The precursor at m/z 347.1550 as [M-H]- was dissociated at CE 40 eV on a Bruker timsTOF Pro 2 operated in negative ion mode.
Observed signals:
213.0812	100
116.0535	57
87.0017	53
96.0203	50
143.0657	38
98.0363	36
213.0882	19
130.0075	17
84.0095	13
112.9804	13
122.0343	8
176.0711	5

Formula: C17H24N4O2S
Groups: alcohol; urea; benzene ring
Smiles: CC(C)(C)c1nnc(CNC(=O)NC(CO)Cc2ccccc2)s1
